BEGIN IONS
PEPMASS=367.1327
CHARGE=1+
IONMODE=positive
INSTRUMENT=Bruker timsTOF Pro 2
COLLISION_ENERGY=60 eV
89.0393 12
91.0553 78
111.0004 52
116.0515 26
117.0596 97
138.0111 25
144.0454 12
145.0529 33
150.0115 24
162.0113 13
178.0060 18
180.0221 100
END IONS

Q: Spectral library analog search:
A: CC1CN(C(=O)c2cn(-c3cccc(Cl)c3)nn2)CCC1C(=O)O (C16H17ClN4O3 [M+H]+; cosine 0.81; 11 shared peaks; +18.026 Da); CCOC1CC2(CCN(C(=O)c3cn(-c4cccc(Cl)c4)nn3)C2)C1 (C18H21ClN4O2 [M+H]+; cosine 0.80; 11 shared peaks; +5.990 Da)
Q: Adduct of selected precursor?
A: [M+H]+
Q: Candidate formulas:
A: C20H19ClN4O (+1.9 ppm), C19H24Cl2N2O (-3.1 ppm), C12H20F2N6O3S (-8.6 ppm), C16H21F3O6 (-9.8 ppm); 114 CHNOPSFCl formulas within 10 ppm
Q: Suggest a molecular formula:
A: C20H19ClN4O
Q: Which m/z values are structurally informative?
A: 91.0553 = benzyl/tropylium
Q: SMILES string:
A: O=C(c1cn(-c2cccc(Cl)c2)nn1)N1CCC(c2ccccc2)CC1
